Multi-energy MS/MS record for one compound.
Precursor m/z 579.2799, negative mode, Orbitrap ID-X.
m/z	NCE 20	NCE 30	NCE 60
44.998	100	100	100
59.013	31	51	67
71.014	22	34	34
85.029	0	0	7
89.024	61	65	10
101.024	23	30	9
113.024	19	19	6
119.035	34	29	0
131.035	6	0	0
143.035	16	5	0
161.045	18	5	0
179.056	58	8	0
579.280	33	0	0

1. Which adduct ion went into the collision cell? [M+HCOO]-
2. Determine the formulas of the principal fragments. 179.056 C6H11O6-; 161.045 C6H9O5-; 143.035 C6H7O4-; 119.035 C4H7O4-; 113.024 C5H5O3-; 101.024 C4H5O3-; 89.024 C3H5O3-; 71.014 C3H3O2-
3. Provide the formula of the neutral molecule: C29H42O9
4. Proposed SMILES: CC12CCC(OC3OC(CO)C(O)C(O)C3O)CC1=CCC1C2CCC2(C)C(C3=CC(=O)OC3)CCC12O
